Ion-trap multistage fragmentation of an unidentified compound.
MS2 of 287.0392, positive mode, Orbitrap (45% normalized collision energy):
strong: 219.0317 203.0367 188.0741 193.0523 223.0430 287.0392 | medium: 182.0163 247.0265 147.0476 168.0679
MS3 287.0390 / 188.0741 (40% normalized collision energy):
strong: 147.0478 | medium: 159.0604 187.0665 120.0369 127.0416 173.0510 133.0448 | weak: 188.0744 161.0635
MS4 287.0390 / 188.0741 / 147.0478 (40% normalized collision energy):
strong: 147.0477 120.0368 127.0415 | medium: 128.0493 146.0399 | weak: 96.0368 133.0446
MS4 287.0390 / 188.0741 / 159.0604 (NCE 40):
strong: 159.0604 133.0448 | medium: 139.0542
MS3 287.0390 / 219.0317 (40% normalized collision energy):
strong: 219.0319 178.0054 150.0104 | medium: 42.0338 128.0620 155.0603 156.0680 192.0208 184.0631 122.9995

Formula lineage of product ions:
C12H10ClF2N2O2+, minus CHClFO2 gives C11H9FN2+, minus C2H3N gives C9H6FN+
C12H10ClF2N2O2+, minus CHClFO2 gives C11H9FN2+, minus HN2 gives C11H8F+
C12H10ClF2N2O2+, minus CH2F2O gives C11H8ClN2O+
- How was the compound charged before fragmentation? [M+H]+
- What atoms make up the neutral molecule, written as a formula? C12H9ClF2N2O2
- Proposed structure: Cc1nn(-c2cccc(Cl)c2)c(C(F)F)c1C(=O)O
